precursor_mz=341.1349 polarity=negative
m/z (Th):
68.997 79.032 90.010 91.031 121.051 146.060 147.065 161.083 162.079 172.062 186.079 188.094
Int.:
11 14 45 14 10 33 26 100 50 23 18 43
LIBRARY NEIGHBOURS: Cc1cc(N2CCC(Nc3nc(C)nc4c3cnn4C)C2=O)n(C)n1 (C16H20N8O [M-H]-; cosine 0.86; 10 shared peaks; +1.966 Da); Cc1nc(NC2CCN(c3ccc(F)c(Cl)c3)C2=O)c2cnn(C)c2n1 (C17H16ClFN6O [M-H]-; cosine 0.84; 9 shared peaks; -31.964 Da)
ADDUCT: [M-H]-
CANDIDATE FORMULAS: C14H17F3N6O (+1.7 ppm), C18H24ClFO3 (+6.9 ppm), C21H23FOS (-9.3 ppm); 63 CHNOPSFCl formulas within 10 ppm
FORMULA: C14H17F3N6O
PRECURSOR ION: C14H16F3N6O-
FRAGMENTS: 188.094 C9H10N5-, 172.062 C8H6N5-, 161.083 C8H9N4-
SMILES: N(CC(F)(F)F)C(=O)C1CCCN1c1nc(C)nc2c1cnn2C
INSTRUMENT: Bruker timsTOF Pro 2
COLLISION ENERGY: 60 eV
CCS: 176.5
